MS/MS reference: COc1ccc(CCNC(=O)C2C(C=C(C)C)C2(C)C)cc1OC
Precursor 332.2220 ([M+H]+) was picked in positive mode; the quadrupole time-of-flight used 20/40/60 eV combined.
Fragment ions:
79.0545 / 10 C6H7+
81.0701 / 17 C6H9+
91.0544 / 9 C7H7+
103.0545 / 8 C8H7+
105.0704 / 15 C8H9+
107.0495 / 9 C7H7O+
121.0652 / 10 C8H9O+
123.1171 / 48 C9H15+
133.0646 / 10 C9H9O+
134.0732 / 16 C9H10O+
135.0448 / 16 C8H7O2+
150.0681 / 44 C9H10O2+
151.1124 / 40 C10H15O+
165.0917 / 98 C10H13O2+
208.0976 / 100 C11H14NO3+
332.2230 / 23 C20H30NO3+
